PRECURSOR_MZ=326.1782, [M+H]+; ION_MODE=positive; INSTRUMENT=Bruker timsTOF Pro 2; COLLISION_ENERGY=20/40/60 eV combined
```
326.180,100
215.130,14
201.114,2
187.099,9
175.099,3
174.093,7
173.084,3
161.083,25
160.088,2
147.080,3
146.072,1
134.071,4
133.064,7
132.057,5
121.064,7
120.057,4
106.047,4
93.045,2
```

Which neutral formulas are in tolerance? C18H20FN5 (+2.0 ppm), C14H29Cl2N3O (+6.6 ppm), C15H26F3NOS (+6.8 ppm); 27 CHNOPSFCl formulas within 10 ppm. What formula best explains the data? C18H20FN5. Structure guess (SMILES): Cc1nc(N2CCC(Nc3ccccc3F)CC2)c2cc[nH]c2n1.
